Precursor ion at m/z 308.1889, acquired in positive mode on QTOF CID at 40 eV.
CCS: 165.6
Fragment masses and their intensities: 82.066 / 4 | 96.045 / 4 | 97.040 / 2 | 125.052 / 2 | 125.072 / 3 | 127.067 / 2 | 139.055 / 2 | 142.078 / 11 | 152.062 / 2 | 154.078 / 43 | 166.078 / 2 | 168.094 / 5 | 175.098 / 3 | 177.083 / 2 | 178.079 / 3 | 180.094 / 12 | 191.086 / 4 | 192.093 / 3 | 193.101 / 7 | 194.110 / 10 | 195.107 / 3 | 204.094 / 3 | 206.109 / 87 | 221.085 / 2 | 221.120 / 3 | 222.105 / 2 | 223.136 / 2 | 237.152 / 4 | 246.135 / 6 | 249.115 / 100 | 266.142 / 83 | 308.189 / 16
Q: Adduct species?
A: [M+H]+
Q: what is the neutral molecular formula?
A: C15H22FN5O
Q: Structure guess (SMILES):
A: CCc1ncnc(N2CCC3C(C2)NC(=O)N3C(C)C)c1F
